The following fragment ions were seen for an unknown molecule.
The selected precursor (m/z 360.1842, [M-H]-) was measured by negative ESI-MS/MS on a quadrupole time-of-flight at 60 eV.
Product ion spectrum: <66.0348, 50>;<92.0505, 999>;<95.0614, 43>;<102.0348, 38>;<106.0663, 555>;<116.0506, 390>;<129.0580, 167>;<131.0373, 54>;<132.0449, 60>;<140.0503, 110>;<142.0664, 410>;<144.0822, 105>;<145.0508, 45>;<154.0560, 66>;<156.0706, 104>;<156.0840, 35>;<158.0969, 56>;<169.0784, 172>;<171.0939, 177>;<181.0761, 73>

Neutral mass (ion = [M-H]-): 360.1842 + 1.0073 = 361.1915 Da.
How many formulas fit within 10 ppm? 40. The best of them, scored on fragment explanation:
C18H24FN5O2 +0.2 ppm, 100%
C21H23N5O +3.4 ppm, 97%
C18H27N5OS -6.0 ppm, 100%
Tie-break: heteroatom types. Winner C21H23N5O (+3.4 ppm, RDBE 13); runner-up C18H24FN5O2 needs more element kinds.
Breaking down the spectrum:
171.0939 C11H11N2-, loss of C10H11N3O
169.0784 C11H9N2-, loss of C10H13N3O
156.0706 C10H8N2-, loss of C11H14N3O
144.0822 C10H10N-, loss of C11H12N4O
142.0664 C10H8N-, loss of C11H14N4O
129.0580 C9H7N-, loss of C12H15N4O
116.0506 C8H6N-, loss of C13H16N4O
106.0663 C7H8N-, loss of C14H14N4O
92.0505 C6H6N-, loss of C15H16N4O
The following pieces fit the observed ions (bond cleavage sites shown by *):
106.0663 *Nc1ccccc1C
92.0505 *Nc1ccccc1*
Taken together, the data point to N-(2-methylphenyl)-2-{1-phenyl-1H,4H,5H,6H,7H-[1,2,3]triazolo[4,5-c]pyridin-5-yl}propanamide (C21H23N5O; Cc1ccccc1NC(=O)C(C)N1CCc2c(nnn2-c2ccccc2)C1).
Spatial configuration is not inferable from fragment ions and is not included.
